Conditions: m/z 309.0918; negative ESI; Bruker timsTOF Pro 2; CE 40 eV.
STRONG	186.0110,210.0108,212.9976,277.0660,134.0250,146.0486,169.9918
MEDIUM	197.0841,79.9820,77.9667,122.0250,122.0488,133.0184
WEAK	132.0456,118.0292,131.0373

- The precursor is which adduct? [M-H]-
- Neutral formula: C14H18N2O4S
- functional_groups: amide; methoxy; sulfonamide; benzene ring
- Structure, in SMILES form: COc1ccc(S(N)(=O)=O)cc1NC(=O)CC1C=CCC1
